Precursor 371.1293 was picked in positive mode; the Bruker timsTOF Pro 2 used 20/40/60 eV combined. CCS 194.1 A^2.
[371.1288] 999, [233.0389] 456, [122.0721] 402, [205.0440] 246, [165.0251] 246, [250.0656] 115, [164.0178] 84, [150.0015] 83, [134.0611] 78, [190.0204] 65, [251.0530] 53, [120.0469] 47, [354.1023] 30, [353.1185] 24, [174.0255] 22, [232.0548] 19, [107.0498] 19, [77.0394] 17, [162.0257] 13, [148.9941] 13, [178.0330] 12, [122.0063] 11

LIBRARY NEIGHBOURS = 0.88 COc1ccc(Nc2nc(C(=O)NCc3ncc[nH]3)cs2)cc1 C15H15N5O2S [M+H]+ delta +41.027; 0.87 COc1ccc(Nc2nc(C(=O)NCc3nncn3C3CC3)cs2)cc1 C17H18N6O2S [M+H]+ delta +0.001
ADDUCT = [M+H]+
NEUTRAL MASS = 370.1212
FORMULA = C17H18N6O2S
SMILES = COc1ccc(Nc2nc(C(=O)NC3CCCn4ncnc43)cs2)cc1
